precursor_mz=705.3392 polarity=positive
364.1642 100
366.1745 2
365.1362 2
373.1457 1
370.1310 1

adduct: [2M+Na]+
formula: C19H23N3O3
rdbe: 10
instrument: Bruker timsTOF Pro 2
collision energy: 20/40/60 eV combined
ccs: 256.4
